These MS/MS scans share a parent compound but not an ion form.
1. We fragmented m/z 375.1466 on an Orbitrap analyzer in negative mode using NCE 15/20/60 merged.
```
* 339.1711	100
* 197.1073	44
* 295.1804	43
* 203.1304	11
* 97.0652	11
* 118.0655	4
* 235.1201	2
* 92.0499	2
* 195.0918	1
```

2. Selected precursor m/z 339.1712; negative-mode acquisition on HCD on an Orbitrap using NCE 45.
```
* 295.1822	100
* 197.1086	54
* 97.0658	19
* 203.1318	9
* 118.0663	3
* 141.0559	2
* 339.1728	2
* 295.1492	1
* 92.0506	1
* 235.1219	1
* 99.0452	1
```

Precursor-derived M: 340.1772 from 375.1466 as [M+Cl]-, 340.1785 from 339.1712 as [M-H]-.
Q: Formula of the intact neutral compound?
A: C20H24N2O3
Q: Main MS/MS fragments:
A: from the [M+Cl]- precursor, 339.1711 C20H23N2O3-, 295.1804 C19H23N2O-, 118.0655 C8H8N-, 97.0652 C6H9O-
Q: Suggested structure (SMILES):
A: CC(C)(CC(=O)O)CC(=O)Nc1cccc(CCc2ccncc2)c1
